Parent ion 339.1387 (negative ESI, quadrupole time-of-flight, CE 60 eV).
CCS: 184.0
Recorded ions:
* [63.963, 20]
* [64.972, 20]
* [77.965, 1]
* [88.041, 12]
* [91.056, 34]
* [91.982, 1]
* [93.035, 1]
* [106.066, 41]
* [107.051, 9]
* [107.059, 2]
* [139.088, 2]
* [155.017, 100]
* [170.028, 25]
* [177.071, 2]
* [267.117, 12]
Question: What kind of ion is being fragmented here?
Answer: [M-H]-
Question: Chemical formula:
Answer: C16H24N2O4S
Question: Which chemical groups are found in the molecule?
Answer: amide; methoxy; sulfonamide; benzene ring; piperidine
Question: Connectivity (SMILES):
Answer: c1cc(C)ccc1S(=O)(=O)NCC1CCCN(C(=O)COC)C1
Question: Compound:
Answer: N-{[1-(2-methoxyacetyl)piperidin-3-yl]methyl}-4-methylbenzene-1-sulfonamide
